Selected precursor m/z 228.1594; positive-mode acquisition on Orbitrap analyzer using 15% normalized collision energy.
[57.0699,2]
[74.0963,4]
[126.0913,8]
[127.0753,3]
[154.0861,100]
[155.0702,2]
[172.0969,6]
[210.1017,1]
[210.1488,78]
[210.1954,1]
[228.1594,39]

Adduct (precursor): [M+H]+
Formula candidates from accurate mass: C12H21NO3 (-0.1 ppm)
What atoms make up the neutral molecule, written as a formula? C12H21NO3
Which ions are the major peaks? 210.1488 C12H20NO2+; 172.0969 C8H14NO3+; 154.0861 C8H12NO2+; 127.0753 C7H11O2+; 126.0913 C7H12NO+; 74.0963 C4H12N+
What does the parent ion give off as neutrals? H2O (water) to 210.1488, C4H8 (butene) to 172.0969
What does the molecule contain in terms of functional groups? carboxylic acid; amide
Report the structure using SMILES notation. CC(C)(C)NC(=O)CC1(C(=O)O)CCCC1
